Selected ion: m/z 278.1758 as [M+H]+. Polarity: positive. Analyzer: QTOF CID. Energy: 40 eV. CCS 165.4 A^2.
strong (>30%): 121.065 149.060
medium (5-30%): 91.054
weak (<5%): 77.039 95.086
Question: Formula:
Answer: C16H23NO3
Question: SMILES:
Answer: COc1ccc(C(=O)N2CCC(CO)CC2C)c(C)c1
Question: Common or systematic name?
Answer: [(2S,4S)-1-(4-methoxy-2-methylbenzoyl)-2-methylpiperidin-4-yl]methanol
